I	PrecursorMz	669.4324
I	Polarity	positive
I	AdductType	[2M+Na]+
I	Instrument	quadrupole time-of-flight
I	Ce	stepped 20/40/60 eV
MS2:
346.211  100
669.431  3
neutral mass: 323.2209
formula: C17H29N3O3
